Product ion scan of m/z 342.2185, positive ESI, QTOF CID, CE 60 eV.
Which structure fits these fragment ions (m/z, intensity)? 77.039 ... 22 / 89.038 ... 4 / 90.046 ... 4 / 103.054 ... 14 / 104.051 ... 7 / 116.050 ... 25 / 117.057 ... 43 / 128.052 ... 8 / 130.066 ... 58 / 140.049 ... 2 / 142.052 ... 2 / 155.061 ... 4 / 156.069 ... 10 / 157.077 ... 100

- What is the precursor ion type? [M+H]+
- Which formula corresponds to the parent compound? C20H27N3O2
- Please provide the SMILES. c1ccc(-n2ccc(CN(CC3CCCO3)CC3CCCO3)n2)cc1
